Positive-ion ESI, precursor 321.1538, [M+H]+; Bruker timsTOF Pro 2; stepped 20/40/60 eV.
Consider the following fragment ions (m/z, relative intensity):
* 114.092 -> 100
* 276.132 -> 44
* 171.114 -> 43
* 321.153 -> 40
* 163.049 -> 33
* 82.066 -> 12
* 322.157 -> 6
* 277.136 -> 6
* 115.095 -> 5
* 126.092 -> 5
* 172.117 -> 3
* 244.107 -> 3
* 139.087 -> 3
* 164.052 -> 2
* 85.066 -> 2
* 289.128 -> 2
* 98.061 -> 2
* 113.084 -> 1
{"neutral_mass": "320.1460", "precursor_ion": "C13H20F3N4O2+", "fragments": "276.132 C12H17F3N3O+, 171.114 C8H15N2O2+, 163.049 C6H6F3N2+, 126.092 C7H12NO+, 114.092 C6H12NO+, 82.066 C5H8N+", "neutral_losses": "CH3NO (formamide (or NH3 + CO)) to 276.132", "formula": "C13H19F3N4O2", "rdbe": "5", "groups": "amide, methoxy, tertiary amine, pyrrolidine, imidazole, trifluoromethyl", "smiles": "FC(F)(F)Cn1ccnc1CN1CCCC1(COC)C(N)=O"}
